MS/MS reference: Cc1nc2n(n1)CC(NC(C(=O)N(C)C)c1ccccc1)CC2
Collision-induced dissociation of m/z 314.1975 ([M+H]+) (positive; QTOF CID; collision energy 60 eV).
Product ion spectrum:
#mass/charge  int
68.0494  5
78.0340  5
91.0543  30
95.0605  4
104.0495  8
118.0658  21
134.0970  100
136.0877  25
Ion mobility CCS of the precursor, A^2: 176.3
